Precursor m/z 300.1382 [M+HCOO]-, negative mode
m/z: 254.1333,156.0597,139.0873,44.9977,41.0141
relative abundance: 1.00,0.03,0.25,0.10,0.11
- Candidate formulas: C12H21N3OS (-2.1 ppm), C9H19F2N3O3 (+2.2 ppm), C13H22NO2P (+4.6 ppm); 6 CHNOPSFCl formulas within 5 ppm
- Molecular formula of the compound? C12H21N3OS
- Elucidated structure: CC(C)(C)c1nsc(NCC2(O)CCCC2)n1
- Instrument: Orbitrap ID-X
- Energy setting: merged NCE 15/20/60
